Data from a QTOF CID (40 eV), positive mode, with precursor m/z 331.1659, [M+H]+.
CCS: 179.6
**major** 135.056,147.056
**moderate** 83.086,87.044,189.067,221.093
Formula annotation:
C18H22N2O4
Groups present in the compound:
ester; amide; methoxy; benzene ring
SMILES:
COC(=O)CCN(C(=O)CC1CCCC1)c1nc2ccccc2o1
